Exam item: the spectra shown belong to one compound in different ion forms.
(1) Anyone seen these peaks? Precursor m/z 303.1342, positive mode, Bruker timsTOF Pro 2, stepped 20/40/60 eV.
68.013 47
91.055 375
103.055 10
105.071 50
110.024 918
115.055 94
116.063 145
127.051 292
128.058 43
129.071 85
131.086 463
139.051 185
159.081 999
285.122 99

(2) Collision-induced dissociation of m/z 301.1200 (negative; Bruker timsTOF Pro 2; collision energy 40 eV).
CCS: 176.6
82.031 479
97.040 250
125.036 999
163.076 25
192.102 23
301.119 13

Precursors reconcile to 302.1269 from 303.1342 as [M+H]+, 302.1273 from 301.1200 as [M-H]-.
Which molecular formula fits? C16H18N2O4. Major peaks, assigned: from the [M-H]- precursor, 125.036 C5H5N2O2-; 97.040 C4H5N2O-; 82.031 C4H4NO-. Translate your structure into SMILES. Cc1ccccc1CC(CNC(=O)c1ncoc1C)C(=O)O.
